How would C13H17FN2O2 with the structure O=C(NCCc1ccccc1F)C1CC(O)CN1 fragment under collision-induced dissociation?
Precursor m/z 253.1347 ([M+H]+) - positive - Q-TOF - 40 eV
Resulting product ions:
+++ (over 30%): 86.0604 123.0611 | ++ (5 to 30%): 68.0498 103.0548 | + (up to 5%): 140.0878 77.0392
